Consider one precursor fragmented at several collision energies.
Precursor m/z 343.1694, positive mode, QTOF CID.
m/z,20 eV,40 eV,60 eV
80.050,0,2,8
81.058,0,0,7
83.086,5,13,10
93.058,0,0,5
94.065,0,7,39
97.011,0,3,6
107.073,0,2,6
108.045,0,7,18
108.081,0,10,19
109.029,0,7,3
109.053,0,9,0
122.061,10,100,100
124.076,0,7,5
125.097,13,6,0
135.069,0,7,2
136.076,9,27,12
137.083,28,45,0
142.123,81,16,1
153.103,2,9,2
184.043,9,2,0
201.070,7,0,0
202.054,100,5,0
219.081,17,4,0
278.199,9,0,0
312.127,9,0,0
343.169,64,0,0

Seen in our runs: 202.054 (C8H12NO3S+) tops the low-energy scan, 122.061 (C7H8NO+) tops the high-energy scan.
Which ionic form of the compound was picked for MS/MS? [M+H]+
Elemental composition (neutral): C16H26N2O4S
Report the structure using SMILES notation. CNC(=O)C1CCS(=O)(=O)C12CN(C(=O)CC(C)(C)C1CC1)C2
What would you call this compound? 2-(3-cyclopropyl-3-methylbutanoyl)-N-methyl-5,5-dioxo-5lambda6-thia-2-azaspiro[3.4]octane-8-carboxamide
